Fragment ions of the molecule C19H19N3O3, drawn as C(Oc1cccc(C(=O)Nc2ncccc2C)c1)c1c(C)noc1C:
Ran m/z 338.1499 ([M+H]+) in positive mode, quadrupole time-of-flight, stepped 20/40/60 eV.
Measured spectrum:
65.0393  2
68.0503  4
92.0499  28
93.0340  23
108.0687  14
110.0605  11
121.0287  62
188.0710  4
199.0871  6
200.0945  7
210.0791  3
211.0870  20
228.0897  17
229.0970  19
230.0815  13
320.1398  17
338.1506  100
